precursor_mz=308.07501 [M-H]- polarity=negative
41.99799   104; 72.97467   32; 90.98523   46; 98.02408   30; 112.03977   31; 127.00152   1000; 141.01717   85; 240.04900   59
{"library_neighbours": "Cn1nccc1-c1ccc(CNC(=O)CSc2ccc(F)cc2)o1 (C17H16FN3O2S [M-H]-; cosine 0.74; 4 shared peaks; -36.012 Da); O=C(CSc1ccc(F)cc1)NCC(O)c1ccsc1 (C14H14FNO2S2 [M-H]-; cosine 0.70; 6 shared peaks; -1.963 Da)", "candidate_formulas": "C13H16ClN5S (+2.6 ppm), C13H18F3NS2 (-3.2 ppm), C15H16FNO3S (-3.9 ppm), C13H15F4NOS (+4.0 ppm); 26 CHNOPSFCl formulas within 5 ppm", "formula": "C15H16FNO3S", "fragments": "141.01717 C7H6FS-, 127.00152 C6H4FS-, 112.03977 C5H6NO2-, 72.97467 C2HOS-, 41.99799 CNO-", "diagnostic_ions": "41.99799 = cyanate", "smiles": "N(CC(C)(O)c1ccco1)C(=O)CSc1ccc(F)cc1", "instrument": "Orbitrap ID-X", "collision_energy": "NCE 30"}
